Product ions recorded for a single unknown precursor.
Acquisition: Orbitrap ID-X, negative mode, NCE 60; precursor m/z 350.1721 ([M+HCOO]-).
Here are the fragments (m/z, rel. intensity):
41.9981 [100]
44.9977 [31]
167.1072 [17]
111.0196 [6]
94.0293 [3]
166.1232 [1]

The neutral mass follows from [M+HCOO]- as 350.1721 - 44.9982 = 305.1739 Da.
Q: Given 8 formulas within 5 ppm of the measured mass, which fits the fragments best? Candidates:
C16H23N3O3 -0.1 ppm, 100%
C14H25F2N3S +0.6 ppm, 100%
C9H23N9OS -2.4 ppm, 100%
Coverage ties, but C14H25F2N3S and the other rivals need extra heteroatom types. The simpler C16H23N3O3 is right (-0.1 ppm; RDBE 7).
Fragments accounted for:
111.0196 C4H3N2O2-, loss of C13H21NO3
94.0293 C5H4NO-, loss of C12H20N2O4
41.9981 CNO-, loss of C16H24N2O4; cyanate
Substructure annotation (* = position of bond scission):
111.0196 *n1ccc(=O)[nH]c1=O
94.0293 *CNC(=O)C1CC1*
Solution: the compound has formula C16H23N3O3 and SMILES O=C(NCCn1ccc(=O)[nH]c1=O)C1CC1C1CCCCC1.
